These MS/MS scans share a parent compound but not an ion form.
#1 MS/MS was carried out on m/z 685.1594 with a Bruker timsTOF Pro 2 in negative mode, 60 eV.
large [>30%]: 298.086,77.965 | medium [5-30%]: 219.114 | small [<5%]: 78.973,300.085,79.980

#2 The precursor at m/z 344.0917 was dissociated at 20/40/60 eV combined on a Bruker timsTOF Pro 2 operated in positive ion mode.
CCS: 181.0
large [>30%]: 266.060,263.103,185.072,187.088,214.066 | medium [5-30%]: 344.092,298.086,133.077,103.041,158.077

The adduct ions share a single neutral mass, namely 343.0833 from 685.1594 as [2M-H]-, 343.0844 from 344.0917 as [M+H]+.
{"formula": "C13H17N3O6S", "fragments": "from the [M+H]+ precursor, 266.060 C11H12N3O3S+, 263.103 C13H15N2O4+, 214.066 C8H12N3O2S+, 187.088 C11H11N2O+, 185.072 C11H9N2O+", "smiles": "COC(C)(C(=O)O)C(=O)Nc1ccc2c(c1)N(S(N)(=O)=O)CC2"}
